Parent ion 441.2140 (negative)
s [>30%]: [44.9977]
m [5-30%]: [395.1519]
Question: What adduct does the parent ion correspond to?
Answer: [M+HCOO]-
Question: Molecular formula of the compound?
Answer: C22H28N4O3
Question: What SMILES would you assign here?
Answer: COc1cccc(CNC(=O)N2CCN(C(=O)N(C)Cc3ccccc3)CC2)c1
Question: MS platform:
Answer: Orbitrap ID-X
Question: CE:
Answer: NCE 15
